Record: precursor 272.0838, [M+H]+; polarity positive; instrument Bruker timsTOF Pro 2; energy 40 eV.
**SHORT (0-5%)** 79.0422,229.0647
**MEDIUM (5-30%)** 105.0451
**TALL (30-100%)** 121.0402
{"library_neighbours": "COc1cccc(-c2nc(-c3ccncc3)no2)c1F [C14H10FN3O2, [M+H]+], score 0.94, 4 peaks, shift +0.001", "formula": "C14H10FN3O2", "precursor_ion": "C14H11FN3O2+", "fragments": "79.0422 C5H5N+", "rdbe": "11", "groups": "methoxy, benzene ring, pyridine, aryl fluoride", "smiles": "COc1ccc(-c2nc(-c3ccncc3)no2)c(F)c1"}
